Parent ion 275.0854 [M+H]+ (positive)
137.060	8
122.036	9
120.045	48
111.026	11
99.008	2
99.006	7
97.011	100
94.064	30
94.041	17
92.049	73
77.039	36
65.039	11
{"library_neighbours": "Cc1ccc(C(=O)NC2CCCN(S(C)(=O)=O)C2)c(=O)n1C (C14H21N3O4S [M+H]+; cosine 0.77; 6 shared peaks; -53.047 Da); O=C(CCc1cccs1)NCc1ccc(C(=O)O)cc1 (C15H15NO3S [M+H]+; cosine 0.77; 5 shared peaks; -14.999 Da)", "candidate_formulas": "C10H17ClF2O4 (-0.8 ppm), C14H14N2O2S (+1.9 ppm), C8H14ClF3N4O (-9.9 ppm); 40 CHNOPSFCl formulas within 10 ppm", "formula": "C14H14N2O2S", "fragments": "120.045 C7H6NO+, 97.011 C5H5S+, 92.049 C6H6N+", "smiles": "NC(=O)c1ccc(NC(=O)CCc2ccsc2)cc1", "instrument": "Bruker timsTOF Pro 2", "collision_energy": "60 eV", "ccs": "167.3"}
